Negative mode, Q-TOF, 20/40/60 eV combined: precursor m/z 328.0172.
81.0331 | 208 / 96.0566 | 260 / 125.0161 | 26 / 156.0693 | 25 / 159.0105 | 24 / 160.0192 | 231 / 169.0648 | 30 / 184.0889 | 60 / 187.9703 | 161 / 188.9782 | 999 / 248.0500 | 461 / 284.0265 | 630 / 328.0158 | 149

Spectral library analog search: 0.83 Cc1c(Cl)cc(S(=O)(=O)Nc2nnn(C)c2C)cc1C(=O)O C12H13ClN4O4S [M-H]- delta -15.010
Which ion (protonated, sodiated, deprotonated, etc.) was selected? [M-H]-
Candidate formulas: C9H6F2N7O3P (+2.1 ppm), C12H12ClN3O4S (+2.3 ppm), C10H17ClNO5PS (-2.7 ppm), C10H8F5N3O2S (-3.8 ppm); 96 CHNOPSFCl formulas within 10 ppm
Write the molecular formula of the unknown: C12H12ClN3O4S
MS2 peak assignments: 284.0265 C11H11ClN3O2S-; 248.0500 C11H10N3O2S-; 188.9782 C7H6ClO2S-; 96.0566 C4H6N3-
What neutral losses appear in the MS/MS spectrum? CO2 (carbon dioxide) to 284.0265
Please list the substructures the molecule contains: carboxylic acid; sulfonamide; benzene ring; pyrazole; aryl chloride
What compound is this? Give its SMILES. Cc1c(Cl)cc(S(=O)(=O)Nc2ccn(C)n2)cc1C(=O)O
